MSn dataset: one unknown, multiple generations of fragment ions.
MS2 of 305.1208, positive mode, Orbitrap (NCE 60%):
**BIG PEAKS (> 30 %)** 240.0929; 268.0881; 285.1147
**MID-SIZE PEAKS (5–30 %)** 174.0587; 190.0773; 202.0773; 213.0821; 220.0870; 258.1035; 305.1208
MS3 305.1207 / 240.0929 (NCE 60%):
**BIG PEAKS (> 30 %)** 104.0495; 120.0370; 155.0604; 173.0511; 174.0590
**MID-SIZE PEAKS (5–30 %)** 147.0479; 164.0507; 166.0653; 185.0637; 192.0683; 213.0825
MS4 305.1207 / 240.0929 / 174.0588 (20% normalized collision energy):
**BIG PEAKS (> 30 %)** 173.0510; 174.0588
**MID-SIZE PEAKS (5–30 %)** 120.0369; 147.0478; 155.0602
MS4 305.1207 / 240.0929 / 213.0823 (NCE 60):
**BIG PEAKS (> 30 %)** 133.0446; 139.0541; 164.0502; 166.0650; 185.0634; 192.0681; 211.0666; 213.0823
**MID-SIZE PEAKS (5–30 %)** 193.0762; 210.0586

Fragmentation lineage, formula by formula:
C15H15F2N4O+, minus CH4FNO gives C14H11FN3+, minus C4H4N gives C10H7FN2+
C15H15F2N4O+, minus CH4FNO gives C14H11FN3+, minus CHN gives C13H10FN2+
Question: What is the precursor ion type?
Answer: [M+H]+
Question: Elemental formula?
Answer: C15H14F2N4O
Question: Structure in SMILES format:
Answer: NC(=O)C1(F)CCN(c2ncnc(-c3ccccc3)c2F)C1
